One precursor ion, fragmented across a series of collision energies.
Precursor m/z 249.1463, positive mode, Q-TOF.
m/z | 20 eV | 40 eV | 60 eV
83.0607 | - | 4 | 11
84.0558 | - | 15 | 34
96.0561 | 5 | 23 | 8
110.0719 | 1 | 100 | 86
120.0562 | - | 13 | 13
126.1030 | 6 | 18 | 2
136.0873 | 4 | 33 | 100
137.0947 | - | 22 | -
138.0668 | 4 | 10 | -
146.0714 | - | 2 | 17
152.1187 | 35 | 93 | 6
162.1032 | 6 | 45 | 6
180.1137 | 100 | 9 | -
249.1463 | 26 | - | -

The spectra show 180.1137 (C9H14N3O+) as the strongest signal at low energy, with 136.0873 (C7H10N3+) taking its place at high energy.
1. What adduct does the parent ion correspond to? [M+H]+
2. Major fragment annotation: 180.1137 C9H14N3O+, 162.1032 C9H12N3+, 152.1187 C8H14N3+, 146.0714 C8H8N3+, 136.0873 C7H10N3+, 126.1030 C6H12N3+, 120.0562 C6H6N3+, 110.0719 C5H8N3+
3. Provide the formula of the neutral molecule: C11H16N6O
4. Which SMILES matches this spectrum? CC(C)c1cc(NC(=O)C(C)n2cncn2)[nH]n1
